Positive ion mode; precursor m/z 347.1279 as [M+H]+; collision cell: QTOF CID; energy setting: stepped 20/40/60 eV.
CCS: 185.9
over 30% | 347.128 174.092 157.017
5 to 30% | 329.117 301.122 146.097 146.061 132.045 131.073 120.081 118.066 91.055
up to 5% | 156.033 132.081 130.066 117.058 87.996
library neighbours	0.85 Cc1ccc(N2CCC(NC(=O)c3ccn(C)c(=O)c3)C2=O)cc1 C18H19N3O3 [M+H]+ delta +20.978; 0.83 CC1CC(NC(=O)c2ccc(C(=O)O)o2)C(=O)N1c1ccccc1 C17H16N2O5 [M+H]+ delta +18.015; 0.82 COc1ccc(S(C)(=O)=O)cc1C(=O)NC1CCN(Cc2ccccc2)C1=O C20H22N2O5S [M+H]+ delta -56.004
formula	C17H19ClN4O2
fragments	329.117 C17H18ClN4O+; 174.092 C11H12NO+; 157.017 C6H6ClN2O+; 146.097 C10H12N+; 131.073 C9H9N+; 120.081 C8H10N+; 118.066 C8H8N+; 91.055 C7H7+
smiles	Cc1ccc(N2CCC(NC(=O)c3nn(C)c(C)c3Cl)C2=O)cc1
